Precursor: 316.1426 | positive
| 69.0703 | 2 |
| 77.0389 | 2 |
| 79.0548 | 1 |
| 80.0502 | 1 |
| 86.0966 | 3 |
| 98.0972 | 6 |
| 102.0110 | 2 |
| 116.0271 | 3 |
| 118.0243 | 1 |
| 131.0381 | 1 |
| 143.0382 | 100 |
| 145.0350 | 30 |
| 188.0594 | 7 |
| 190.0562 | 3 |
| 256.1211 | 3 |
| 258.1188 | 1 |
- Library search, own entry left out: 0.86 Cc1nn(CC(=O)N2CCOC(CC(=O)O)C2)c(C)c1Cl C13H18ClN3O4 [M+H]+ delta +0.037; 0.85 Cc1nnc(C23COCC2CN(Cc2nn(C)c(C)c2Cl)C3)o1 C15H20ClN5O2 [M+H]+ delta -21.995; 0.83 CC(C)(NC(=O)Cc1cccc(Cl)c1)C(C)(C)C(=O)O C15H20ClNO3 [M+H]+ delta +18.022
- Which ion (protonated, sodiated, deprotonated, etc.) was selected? [M+H]+
- What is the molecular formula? C14H22ClN3O3
- Determine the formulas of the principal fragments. 188.0594 C7H11ClN3O+, 143.0382 C6H8ClN2+, 98.0972 C6H12N+, 86.0966 C5H12N+
- Propose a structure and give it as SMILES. COC(=O)C(NC(=O)Cn1nc(C)c(Cl)c1C)C(C)(C)C
- Instrument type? Bruker timsTOF Pro 2
- CE: 40 eV
- CCS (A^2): 176.6
